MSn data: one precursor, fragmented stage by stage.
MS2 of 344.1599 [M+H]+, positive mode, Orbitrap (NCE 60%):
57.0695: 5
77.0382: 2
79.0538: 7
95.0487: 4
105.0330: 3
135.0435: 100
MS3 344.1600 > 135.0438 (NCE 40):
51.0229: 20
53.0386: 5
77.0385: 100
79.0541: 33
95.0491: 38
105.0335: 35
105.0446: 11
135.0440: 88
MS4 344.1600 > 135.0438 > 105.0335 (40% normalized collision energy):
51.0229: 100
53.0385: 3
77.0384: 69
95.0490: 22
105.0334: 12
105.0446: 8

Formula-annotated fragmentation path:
C18H22N3O4+ -(C10H15N3O2)-> C8H7O2+ -(CH2O)-> C7H5O+
Empirical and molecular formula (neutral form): C18H21N3O4
Please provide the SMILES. C1(c2nc(C(C)(C)C)no2)CC(=O)N(Cc2ccc3c(c2)OCO3)C1
